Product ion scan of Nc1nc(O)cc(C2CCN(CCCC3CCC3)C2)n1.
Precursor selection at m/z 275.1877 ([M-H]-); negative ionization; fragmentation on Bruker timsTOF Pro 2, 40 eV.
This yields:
big peaks (> 30 %): 205.1346 233.1660. mid-size peaks (5–30 %): 232.1816 [C14H22N3-] 247.1557 [C13H19N4O-] 275.1882 [C15H23N4O-]. small peaks (≤ 5 %): 136.0514 [C6H6N3O-].
Ion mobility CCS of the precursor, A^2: 181.2
